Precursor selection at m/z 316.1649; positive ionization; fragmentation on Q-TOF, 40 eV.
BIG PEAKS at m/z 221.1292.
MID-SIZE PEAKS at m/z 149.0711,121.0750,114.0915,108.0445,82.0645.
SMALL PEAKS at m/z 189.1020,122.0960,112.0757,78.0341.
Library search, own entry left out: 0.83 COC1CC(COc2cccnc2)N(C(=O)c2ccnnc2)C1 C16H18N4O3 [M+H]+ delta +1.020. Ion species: [M+H]+. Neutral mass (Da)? 315.1583. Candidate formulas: C17H21N3O3 (-2.1 ppm), C9H23ClFN7O2 (-3.0 ppm), C12H24F3N3OS (-5.1 ppm), C16H26ClNO3 (-7.9 ppm), C15H18FN7 (-10.0 ppm); 33 CHNOPSFCl formulas within 10 ppm. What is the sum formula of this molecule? C17H21N3O3. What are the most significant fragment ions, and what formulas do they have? 221.1292 C12H17N2O2+, 114.0915 C6H12NO+, 108.0445 C6H6NO+. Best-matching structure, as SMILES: COC1CC(COc2cccnc2)N(C(=O)c2[nH]ccc2C)C1.
